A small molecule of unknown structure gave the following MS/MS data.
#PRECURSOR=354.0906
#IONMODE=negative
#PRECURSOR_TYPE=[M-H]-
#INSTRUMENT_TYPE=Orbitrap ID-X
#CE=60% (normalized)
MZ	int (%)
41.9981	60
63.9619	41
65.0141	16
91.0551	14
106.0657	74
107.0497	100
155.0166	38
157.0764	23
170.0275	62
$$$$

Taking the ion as [M-H]-, the neutral mass is 354.0906 + 1.0073 = 355.0979 Da.
At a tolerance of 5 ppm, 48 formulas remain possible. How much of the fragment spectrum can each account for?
C13H17F4N3O2S +0.3 ppm, 100%
C12H18N7O2PS -0.4 ppm, 100%
C11H14FN9O2S +1.0 ppm, 100%
C18H17N3O3S -3.3 ppm, 100%
Candidate C18H17N3O3S preferred (-3.3 ppm, RDBE 12); candidates such as C13H17F4N3O2S achieve the same coverage only with more heteroatom kinds.
Product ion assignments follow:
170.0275 C7H8NO2S-, loss of C11H8N2O
157.0764 C10H9N2-, loss of C8H7NO3S
155.0166 C7H7O2S-, loss of C11H9N3O
63.9619 O2S-, loss of C18H16N3O
41.9981 CNO-, loss of C17H16N2O2S; cyanate
Formula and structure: C18H17N3O3S; C(=O)(NS(=O)(=O)c1ccc(C)cc1)c1ccn(Cc2ccccc2)n1
